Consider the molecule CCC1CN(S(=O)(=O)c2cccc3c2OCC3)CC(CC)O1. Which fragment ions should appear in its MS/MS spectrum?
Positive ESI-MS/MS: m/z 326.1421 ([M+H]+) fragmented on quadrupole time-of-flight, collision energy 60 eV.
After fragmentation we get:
intense (over 30%) at m/z 91.055.
moderate (5 to 30%) at m/z 84.081; 107.050; 119.050; 135.045.
faint (up to 5%) at m/z 70.065; 77.039; 79.055; 118.042.
